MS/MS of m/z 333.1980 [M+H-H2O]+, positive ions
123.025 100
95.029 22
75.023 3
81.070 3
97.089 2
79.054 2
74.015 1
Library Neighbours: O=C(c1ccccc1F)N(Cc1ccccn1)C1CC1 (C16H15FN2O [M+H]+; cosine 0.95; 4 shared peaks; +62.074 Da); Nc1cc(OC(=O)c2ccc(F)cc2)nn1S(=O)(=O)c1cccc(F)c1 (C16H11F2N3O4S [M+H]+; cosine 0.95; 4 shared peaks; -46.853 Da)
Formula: C19H27FN2O3
Groups: amide; alcohol; benzene ring; aryl fluoride
Smiles: CC(C)C(NC(=O)c1ccccc1F)C(=O)N(C)CC1(O)CCCC1
Instrument: Bruker timsTOF Pro 2
Collision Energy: 60 eV
Ccs: 176.3
